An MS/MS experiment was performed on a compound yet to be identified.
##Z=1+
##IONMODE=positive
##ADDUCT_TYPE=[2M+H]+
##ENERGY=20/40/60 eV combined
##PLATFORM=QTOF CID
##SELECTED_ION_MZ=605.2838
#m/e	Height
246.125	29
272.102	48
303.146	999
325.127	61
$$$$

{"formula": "C15H18N4O3", "smiles": "n1oc(C(=O)Nc2cccc(NC(=O)NC)c2)cc1C(C)C"}
